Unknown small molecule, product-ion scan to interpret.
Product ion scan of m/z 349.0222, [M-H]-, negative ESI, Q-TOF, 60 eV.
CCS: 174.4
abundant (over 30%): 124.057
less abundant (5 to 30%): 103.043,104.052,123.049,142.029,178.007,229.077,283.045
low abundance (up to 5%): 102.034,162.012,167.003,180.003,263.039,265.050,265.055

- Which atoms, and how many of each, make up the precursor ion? C16H11ClFN2O2S-
- State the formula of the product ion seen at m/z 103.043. C7H5N-
- What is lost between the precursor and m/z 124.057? C9H4ClNO2S
- Which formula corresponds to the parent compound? C16H12ClFN2O2S
- Unsaturation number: 11
- SMILES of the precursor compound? Cc1ccc(NS(=O)(=O)c2ccc(Cl)c3ncccc23)c(F)c1
